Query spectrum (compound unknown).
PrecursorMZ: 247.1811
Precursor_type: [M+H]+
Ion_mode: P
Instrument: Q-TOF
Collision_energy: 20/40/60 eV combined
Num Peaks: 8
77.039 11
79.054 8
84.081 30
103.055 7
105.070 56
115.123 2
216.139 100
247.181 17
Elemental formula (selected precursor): C15H23N2O+
Top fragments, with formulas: 216.139 C14H18NO+; 105.070 C8H9+; 103.055 C8H7+; 84.081 C5H10N+; 79.054 C6H7+; 77.039 C6H5+
List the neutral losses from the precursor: CH5N (methylamine) to 216.139
Which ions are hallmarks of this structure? 77.039 = phenyl
From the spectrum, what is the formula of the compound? C15H22N2O
DBE: 6
Substructures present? amide; secondary amine; benzene ring; pyrrolidine
Putative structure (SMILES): CNCC1CCCN1C(=O)Cc1cccc(C)c1
